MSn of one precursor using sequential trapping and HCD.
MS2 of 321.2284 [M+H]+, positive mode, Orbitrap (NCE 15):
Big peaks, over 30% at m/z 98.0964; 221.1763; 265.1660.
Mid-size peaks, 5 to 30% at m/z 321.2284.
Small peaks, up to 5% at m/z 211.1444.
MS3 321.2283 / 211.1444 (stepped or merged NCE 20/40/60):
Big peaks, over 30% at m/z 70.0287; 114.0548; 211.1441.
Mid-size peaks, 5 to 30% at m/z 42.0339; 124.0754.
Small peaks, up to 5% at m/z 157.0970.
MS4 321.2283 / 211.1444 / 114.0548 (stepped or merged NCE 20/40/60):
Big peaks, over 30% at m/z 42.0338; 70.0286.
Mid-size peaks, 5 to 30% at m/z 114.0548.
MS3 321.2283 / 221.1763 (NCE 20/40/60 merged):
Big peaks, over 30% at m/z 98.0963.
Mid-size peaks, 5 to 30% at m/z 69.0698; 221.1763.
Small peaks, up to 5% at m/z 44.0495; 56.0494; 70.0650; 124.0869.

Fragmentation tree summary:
C17H29N4O2+, minus C6H10N2 gives C11H19N2O2+, minus C6H11N gives C5H8NO2+
C17H29N4O2+, minus C5H8O2 gives C12H21N4+
Neutral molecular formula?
C17H28N4O2
SMILES:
Cc1cnc(N(C)CC2CCN(C(=O)OC(C)(C)C)CC2)nc1
